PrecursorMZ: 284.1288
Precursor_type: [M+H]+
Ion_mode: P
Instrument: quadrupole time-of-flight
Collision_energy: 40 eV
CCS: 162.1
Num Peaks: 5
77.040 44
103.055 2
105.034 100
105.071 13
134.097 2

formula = C17H17NO3
smiles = c1ccc(C(=O)N(CCc2ccccc2)CC(=O)O)cc1
